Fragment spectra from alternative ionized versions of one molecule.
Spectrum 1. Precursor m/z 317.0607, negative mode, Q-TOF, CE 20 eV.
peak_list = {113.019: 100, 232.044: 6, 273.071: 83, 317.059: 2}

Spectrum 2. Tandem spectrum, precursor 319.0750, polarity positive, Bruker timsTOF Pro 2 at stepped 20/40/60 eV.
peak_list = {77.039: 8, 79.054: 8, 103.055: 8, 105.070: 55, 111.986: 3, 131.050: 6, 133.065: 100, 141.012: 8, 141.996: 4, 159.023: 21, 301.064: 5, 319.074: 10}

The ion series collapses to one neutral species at 318.0680 from 317.0607 as [M-H]-, 318.0677 from 319.0750 as [M+H]+.
What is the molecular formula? C15H14N2O4S. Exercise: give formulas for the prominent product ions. from the [M-H]- precursor, 273.071 C14H13N2O2S-, 113.019 C4H5N2S-. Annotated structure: O=C(O)c1csc(CNC(=O)C2CCOc3ccccc32)n1.
